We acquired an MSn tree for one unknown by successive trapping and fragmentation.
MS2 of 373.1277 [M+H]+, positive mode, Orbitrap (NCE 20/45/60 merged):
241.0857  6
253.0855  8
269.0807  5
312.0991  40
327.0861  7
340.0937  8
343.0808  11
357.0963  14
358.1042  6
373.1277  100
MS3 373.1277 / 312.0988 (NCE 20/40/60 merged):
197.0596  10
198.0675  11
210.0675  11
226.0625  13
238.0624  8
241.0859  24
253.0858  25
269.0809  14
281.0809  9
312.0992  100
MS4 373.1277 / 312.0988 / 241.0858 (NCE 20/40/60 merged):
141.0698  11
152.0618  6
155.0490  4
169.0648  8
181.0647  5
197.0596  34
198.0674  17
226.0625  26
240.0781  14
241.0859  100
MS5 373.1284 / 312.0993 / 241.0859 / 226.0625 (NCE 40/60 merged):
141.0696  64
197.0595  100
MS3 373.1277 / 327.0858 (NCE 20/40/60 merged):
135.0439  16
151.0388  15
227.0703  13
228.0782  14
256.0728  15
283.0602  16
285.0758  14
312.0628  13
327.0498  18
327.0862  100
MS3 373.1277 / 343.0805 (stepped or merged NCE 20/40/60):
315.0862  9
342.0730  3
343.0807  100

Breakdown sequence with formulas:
C20H21O7+, minus C2H5O2 gives C18H16O5+
C20H21O7+, minus C2H6O gives C18H15O6+
C20H21O7+, minus C2H6 gives C18H15O7+
Suggest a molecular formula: C20H20O7. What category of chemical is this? Flavonoids. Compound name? Quercetin pentamethyl ether. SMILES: COc1cc(OC)c2c(=O)c(OC)c(-c3ccc(OC)c(OC)c3)oc2c1.
